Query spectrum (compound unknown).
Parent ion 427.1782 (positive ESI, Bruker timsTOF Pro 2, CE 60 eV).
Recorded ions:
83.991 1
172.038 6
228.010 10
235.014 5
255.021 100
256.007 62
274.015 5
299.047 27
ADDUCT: [M+H]+
FORMULA: C20H25F3N4OS
SMILES: CN1CCN(CCNC(=O)c2csc(-c3cccc(C(F)(F)F)c3)n2)CC1(C)C
NAME: 2-[3-(trifluoromethyl)phenyl]-N-[2-(3,3,4-trimethylpiperazin-1-yl)ethyl]-1,3-thiazole-4-carboxamide
